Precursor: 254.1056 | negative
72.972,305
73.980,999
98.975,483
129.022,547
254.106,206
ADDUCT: [M-H]-
NEUTRAL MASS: 255.1138
FORMULA: C12H18ClN3O
FRAGMENTS: 129.022 C5H6ClN2-; 98.975 C3ClN2-
SMILES: C1CCCN(C(=O)c2[nH]nc(CC)c2Cl)CC1
INSTRUMENT: Orbitrap ID-X
COLLISION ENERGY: 60% (normalized)
